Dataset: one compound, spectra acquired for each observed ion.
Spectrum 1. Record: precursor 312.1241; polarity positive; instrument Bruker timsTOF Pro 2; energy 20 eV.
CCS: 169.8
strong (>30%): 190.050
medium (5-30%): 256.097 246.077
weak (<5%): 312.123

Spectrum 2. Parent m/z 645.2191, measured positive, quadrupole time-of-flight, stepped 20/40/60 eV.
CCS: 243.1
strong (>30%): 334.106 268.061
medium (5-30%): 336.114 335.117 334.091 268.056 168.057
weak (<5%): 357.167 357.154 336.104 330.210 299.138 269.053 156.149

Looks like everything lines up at 311.1168 from 312.1241 as [M+H]+, 311.1149 from 645.2191 as [2M+Na]+ neutral.
{"formula": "C18H17NO4", "fragments": "from the [M+H]+ precursor, 256.097 C15H14NO3+; 246.077 C13H12NO4+; 190.050 C10H8NO3+", "smiles": "CCC(=O)Oc1cccc(N2C(=O)C3C4C=CC(C4)C3C2=O)c1"}
